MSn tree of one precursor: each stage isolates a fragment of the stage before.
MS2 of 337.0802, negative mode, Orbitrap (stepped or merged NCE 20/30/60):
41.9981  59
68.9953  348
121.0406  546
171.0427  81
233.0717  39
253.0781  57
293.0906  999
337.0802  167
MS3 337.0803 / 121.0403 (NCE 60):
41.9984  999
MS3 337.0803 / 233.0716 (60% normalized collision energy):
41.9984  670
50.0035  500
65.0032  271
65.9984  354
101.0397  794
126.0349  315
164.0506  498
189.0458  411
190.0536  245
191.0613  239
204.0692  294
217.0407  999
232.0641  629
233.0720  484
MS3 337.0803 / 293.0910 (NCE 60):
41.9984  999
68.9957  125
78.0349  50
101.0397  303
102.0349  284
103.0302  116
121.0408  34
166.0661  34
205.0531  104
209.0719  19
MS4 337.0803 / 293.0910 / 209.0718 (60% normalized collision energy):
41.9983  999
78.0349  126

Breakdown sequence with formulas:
C16H12F3N2O3-, minus C10H7F3O2 gives C6H5N2O-
C16H12F3N2O3-, minus CH3F3O2 gives C15H9N2O-
C16H12F3N2O3-, minus CO2 gives C15H12F3N2O-, minus C2H3F3 gives C13H9N2O-
{"adduct": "[M-H]-", "formula": "C16H13F3N2O3", "smiles": "O=C(O)c1ccc(C(=O)NC(CC(F)(F)F)c2ccccc2)nc1"}
